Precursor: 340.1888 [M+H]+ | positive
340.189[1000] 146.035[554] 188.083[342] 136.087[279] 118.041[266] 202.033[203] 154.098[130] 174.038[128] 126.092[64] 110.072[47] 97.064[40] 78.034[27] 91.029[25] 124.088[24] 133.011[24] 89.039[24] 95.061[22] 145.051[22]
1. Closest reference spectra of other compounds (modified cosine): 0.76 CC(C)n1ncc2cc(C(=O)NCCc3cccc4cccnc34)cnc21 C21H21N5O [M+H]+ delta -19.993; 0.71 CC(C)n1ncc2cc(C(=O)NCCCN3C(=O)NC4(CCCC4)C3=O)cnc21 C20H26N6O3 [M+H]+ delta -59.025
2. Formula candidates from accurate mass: C16H34ClNS2 (-1.8 ppm), C17H21N7O (+2.3 ppm), C15H31Cl2N3O (-8.5 ppm); 33 CHNOPSFCl formulas within 10 ppm
3. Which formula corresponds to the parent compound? C17H21N7O
4. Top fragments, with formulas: 188.083 C10H10N3O+; 146.035 C7H4N3O+; 136.087 C7H10N3+
5. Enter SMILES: CC(C)n1ncc2cc(C(=O)NC3CCc4nnc(C)n4C3)cnc21
6. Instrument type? Bruker timsTOF Pro 2
7. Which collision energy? 20/40/60 eV combined
8. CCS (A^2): 190.7
